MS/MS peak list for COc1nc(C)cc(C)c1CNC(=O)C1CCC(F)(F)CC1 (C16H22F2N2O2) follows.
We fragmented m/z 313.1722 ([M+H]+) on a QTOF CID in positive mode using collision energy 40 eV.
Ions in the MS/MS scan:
150.092 | 100% <C9H12NO+>
138.092 | 12% <C8H12NO+>
135.068 | 14% <C8H9NO+>
122.097 | 9% <C8H12N+>
120.081 | 32% <C8H10N+>
118.065 | 6% <C8H8N+>
107.073 | 3% <C7H9N+>
106.065 | 3% <C7H8N+>
99.061 | 3% <C6H8F+>
91.055 | 3% <C7H7+>
CCS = 175.8
